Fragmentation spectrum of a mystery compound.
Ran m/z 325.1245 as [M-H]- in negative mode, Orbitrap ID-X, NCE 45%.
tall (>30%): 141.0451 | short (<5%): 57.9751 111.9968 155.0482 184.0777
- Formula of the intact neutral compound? C16H18N6S
- Structure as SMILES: CCN(CC)Cc1nnc2sc(-c3c[nH]c4ccccc34)nn12
- Record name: N-ethyl-N-{[6-(1H-indol-3-yl)[1,2,4]triazolo[3,4-b][1,3,4]thiadiazol-3-yl]methyl}ethanamine
